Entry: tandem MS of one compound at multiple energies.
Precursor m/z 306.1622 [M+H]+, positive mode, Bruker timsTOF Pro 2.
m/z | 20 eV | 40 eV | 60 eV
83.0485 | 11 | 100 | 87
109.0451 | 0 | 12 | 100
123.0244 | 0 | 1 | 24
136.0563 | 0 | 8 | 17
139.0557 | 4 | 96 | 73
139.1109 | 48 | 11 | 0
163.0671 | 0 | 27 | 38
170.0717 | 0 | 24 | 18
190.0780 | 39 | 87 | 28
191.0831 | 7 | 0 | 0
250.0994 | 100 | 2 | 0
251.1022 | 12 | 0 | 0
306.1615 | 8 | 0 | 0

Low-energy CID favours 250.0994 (C12H13FN3O2+), whereas high-energy CID favours 109.0451 (C7H6F+).
Which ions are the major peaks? 250.0994 C12H13FN3O2+, 190.0780 C10H9FN3+, 170.0717 C10H8N3+, 139.0557 C8H8FO+, 136.0563 C8H7FN+, 123.0244 C7H4FO+, 109.0451 C7H6F+
Deduce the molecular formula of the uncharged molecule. C16H20FN3O2
Which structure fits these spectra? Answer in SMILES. n1cc(NC(C(=O)OC)c2ccccc2F)cn1C(C)(C)C
Name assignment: methyl 2-[(1-tert-butyl-1H-pyrazol-4-yl)amino]-2-(2-fluorophenyl)acetate
